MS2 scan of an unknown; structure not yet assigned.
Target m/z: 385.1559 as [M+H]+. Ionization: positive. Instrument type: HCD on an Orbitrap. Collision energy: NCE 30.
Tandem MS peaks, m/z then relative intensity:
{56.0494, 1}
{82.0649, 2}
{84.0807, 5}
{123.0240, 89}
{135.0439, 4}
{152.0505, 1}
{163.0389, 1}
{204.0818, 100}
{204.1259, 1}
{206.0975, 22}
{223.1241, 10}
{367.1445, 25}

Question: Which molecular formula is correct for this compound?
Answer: C21H21FN2O4
Question: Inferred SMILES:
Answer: O=C(Cc1cccc(C(=O)O)c1)NC1CCN(C(=O)c2ccccc2F)CC1
